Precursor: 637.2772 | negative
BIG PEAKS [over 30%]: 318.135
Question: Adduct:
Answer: [2M-H]-
Question: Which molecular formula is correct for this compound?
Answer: C17H21NO5
Question: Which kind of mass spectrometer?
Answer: Bruker timsTOF Pro 2
Question: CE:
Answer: 20 eV
Question: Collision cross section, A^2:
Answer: 240.9
